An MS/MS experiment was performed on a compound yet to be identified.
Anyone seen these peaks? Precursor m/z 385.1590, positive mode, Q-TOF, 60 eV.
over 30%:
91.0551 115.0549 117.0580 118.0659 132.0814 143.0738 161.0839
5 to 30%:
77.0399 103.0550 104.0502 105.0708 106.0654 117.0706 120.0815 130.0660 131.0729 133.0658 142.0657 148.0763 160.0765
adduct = [M+H]+
formula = C21H24N2O3S
smiles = O=C1CCCc2cc(S(=O)(=O)N3CCC(Cc4ccccc4)C3)ccc2N1
